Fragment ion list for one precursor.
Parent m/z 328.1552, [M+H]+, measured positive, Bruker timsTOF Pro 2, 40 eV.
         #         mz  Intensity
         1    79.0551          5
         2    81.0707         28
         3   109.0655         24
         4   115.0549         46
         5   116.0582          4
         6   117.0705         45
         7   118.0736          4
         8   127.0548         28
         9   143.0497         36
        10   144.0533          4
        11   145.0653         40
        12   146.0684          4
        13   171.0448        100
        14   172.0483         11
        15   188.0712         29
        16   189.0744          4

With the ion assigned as [M+H]+, the free molecule has mass 328.1552 - 1.0073 = 327.1479.
There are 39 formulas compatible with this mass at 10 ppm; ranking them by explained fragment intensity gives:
C19H21NO4 +2.6 ppm, 91%
C9H19F2N7O4 +3.9 ppm, 75%
C13H22N5O3P +5.8 ppm, 71%
With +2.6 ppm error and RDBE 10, C19H21NO4 fits the fragments better than the alternatives.
Fragment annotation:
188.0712 C11H10NO2+, loss of C8H12O2
171.0448 C11H7O2+, loss of C8H15NO2
145.0653 C10H9O+, loss of C9H13NO3
143.0497 C10H7O+, loss of C9H15NO3
127.0548 C10H7+, loss of C9H15NO4
117.0705 C9H9+, loss of C10H13NO4
115.0549 C9H7+, loss of C10H15NO4
109.0655 C7H9O+, loss of C12H13NO3
81.0707 C6H9+, loss of C13H13NO4
All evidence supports C19H21NO4 with the connectivity c1c(C(=O)NC2(CC(=O)OC)CCCC2)cccc1-c1ccoc1.
